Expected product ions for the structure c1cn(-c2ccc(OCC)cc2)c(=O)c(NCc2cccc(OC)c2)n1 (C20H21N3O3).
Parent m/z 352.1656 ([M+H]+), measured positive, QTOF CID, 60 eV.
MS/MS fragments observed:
peak_mz=77.040 ab=22 / peak_mz=78.048 ab=19 / peak_mz=91.055 ab=96
peak_mz=106.042 ab=13 / peak_mz=121.066 ab=100
